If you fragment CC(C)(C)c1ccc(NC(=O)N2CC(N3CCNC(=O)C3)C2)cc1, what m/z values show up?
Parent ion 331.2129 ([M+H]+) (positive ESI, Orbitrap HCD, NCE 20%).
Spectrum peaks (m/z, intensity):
- strong: 331.2125, 154.0973, 128.1181, 176.1070
- medium: 139.0865, 275.1505, 85.0759, 111.0916, 182.0924, 156.1130, 113.0708
- weak: 56.0494, 303.2180, 97.0759
